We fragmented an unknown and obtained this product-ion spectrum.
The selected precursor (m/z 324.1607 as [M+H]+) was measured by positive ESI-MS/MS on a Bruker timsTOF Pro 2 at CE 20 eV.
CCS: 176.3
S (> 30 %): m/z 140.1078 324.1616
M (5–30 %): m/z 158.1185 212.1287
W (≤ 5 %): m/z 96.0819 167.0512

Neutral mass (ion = [M+H]+): 324.1607 - 1.0073 = 323.1534 Da.
30 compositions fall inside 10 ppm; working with C17H22FNO4 (+0.4 ppm; RDBE 7).
Here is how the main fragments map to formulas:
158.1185 C8H16NO2+, loss of C9H7FO2
140.1078 C8H14NO+, loss of C9H9FO3
96.0819 C6H10N+, loss of C11H13FO4
Possible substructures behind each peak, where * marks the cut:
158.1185 *N1CCCC(CCC(=O)O)C1
96.0819 *CC1CCCN(*)C1
Conclusion: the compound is O=C(O)CCC1CCCN(C(=O)CCOc2ccc(F)cc2)C1, formula C17H22FNO4.
